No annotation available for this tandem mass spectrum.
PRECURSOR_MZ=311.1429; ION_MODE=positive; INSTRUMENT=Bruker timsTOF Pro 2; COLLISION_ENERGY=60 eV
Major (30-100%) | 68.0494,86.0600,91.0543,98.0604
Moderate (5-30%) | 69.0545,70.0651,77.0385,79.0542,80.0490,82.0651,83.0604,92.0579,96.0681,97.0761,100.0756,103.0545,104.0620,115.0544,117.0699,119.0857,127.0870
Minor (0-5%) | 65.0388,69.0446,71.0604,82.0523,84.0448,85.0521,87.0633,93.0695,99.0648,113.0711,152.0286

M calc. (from [M+H]+): 311.1429 - 1.0073 = 310.1356 Da
Accurate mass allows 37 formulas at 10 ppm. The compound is C15H22N2O3S (+1.6 ppm, 6 rings plus double bonds).
Assign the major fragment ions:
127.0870 C6H11N2O+, loss of C9H12O2S
119.0857 C9H11+, loss of C6H12N2O3S
117.0699 C9H9+, loss of C6H14N2O3S
104.0620 C8H8+, loss of C7H15N2O3S
98.0604 C5H8NO+, loss of C10H15NO2S
91.0543 C7H7+, loss of C8H16N2O3S; benzyl/tropylium
86.0600 C4H8NO+, loss of C11H15NO2S
77.0385 C6H5+, loss of C9H18N2O3S; phenyl
68.0494 C4H6N+, loss of C11H17NO3S
Suggested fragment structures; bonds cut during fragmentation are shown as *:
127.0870 *N1CCOC2CNCC21
119.0857 *c1cccc(C(C)C)c1
117.0699 *c1cccc(C(C)C)c1
98.0604 *COC1CNCC1*
The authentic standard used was rac-(4aR,7aS)-4-[3-(propan-2-yl)benzenesulfonyl]-octahydropyrrolo[3,4-b][1,4]oxazine, C15H22N2O3S, SMILES CC(C)c1cccc(S(=O)(=O)N2CCOC3CNCC32)c1.
